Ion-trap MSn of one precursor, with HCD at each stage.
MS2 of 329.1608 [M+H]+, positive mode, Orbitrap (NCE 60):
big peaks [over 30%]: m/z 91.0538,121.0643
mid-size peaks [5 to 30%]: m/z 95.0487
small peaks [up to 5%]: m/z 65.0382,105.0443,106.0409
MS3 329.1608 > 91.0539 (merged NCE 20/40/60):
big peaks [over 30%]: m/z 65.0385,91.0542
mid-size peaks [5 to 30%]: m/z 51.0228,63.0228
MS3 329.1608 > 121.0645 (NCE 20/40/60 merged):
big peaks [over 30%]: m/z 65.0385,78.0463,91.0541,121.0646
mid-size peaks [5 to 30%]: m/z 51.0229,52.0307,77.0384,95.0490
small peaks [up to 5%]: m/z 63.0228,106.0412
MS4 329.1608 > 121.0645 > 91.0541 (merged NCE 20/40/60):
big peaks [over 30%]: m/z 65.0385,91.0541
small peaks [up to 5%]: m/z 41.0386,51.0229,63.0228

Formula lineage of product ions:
C17H21N4O3+ -(C10H14N4O3)-> C7H7+
C17H21N4O3+ -(C9H12N4O2)-> C8H9O+ -(CH2O)-> C7H7+
Write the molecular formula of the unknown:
C17H20N4O3
Assigned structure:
COc1cccc(CNC(=O)c2cc(N3CCOCC3)ncn2)c1
